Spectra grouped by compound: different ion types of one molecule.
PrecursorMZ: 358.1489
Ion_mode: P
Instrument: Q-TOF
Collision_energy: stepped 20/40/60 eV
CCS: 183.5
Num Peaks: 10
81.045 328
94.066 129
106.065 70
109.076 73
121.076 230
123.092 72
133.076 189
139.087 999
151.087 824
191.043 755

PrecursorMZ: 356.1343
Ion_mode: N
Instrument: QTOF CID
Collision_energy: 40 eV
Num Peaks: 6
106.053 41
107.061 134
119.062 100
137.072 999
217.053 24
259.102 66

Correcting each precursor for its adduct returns 357.1416 from 358.1489 as [M+H]+; 357.1416 from 356.1343 as [M-H]-.
formula	C15H18F3N5O2
fragments	from the [M-H]- precursor, 137.072 C7H9N2O-, 119.062 C7H7N2-, 107.061 C6H7N2-
smiles	Cc1nn(CC(F)(F)F)cc1C(=O)NCC1CCOC1c1cn[nH]c1
name	3-methyl-N-{[(2S,3R)-2-(1H-pyrazol-4-yl)oxolan-3-yl]methyl}-1-(2,2,2-trifluoroethyl)-1H-pyrazole-4-carboxamide
